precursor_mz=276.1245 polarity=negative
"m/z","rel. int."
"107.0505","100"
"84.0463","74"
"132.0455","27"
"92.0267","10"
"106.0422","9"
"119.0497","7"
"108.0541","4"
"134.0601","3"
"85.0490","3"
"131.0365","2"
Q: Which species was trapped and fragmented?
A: [M-H]-
Q: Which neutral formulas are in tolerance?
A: C15H19NO4 (+1.3 ppm), C9H20N5O3P (+5.1 ppm), C13H24FNS2 (-5.9 ppm), C10H19F4NO3 (+6.0 ppm), C13H16FN5O (-7.6 ppm); 14 CHNOPSFCl formulas within 10 ppm
Q: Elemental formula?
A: C15H19NO4
Q: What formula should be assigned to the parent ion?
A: C15H18NO4-
Q: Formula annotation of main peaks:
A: 132.0455 C8H6NO-, 107.0505 C7H7O-, 84.0463 C4H6NO-
Q: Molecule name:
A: 2-{[(2-ethoxy-4-methylphenyl)methyl]carbamoyl}cyclopropane-1-carboxylic acid
Q: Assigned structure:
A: CCOc1cc(C)ccc1CNC(=O)C1CC1C(=O)O
Q: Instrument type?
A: Bruker timsTOF Pro 2
Q: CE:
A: 60 eV
Q: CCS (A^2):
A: 168.9
